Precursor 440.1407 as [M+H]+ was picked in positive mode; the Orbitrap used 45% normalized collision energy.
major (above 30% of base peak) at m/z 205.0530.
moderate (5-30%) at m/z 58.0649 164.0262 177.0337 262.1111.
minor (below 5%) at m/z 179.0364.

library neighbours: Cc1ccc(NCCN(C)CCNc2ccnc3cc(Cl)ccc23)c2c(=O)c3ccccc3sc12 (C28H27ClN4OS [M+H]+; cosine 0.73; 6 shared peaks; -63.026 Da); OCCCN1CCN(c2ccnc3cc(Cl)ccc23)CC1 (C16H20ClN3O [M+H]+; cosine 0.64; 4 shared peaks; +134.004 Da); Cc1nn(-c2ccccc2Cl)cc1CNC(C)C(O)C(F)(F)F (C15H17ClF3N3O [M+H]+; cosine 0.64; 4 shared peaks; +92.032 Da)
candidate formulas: C18H19F6N3O3 (+0.8 ppm), C23H23Cl2N5 (+0.8 ppm), C17H30Cl2F3NO2S (+1.8 ppm), C15H21ClF3N7O3 (-2.8 ppm), C23H25ClF3NS (-3.2 ppm); 120 CHNOPSFCl formulas within 5 ppm
formula: C23H23Cl2N5
fragments: 262.1111 C14H17ClN3+; 205.0530 C11H10ClN2+; 58.0649 C3H8N+
smiles: CN(CCNc1ccnc2cc(Cl)ccc12)CCNc1ccnc2cc(Cl)ccc12
